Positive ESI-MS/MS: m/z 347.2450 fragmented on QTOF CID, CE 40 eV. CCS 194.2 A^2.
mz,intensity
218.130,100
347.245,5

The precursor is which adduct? [M+H]+. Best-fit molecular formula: C19H30N4O2. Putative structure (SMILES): CCC1(C)CN(C(=O)NCC2CCN(c3ccncc3)CC2)CCO1.
